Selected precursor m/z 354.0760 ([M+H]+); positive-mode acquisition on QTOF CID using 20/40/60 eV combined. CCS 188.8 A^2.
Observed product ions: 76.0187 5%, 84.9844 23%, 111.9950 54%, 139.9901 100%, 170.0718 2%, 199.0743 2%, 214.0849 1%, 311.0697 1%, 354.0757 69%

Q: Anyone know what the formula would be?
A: C17H12ClN5O2
Q: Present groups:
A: benzene ring, pyridine, imidazole, aryl chloride
Q: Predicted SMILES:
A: Cc1c[nH]c(=O)n1-c1cccc(-c2noc(-c3ccncc3Cl)n2)c1
Q: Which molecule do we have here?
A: 1-{3-[5-(3-chloropyridin-4-yl)-1,2,4-oxadiazol-3-yl]phenyl}-5-methyl-2,3-dihydro-1H-imidazol-2-one
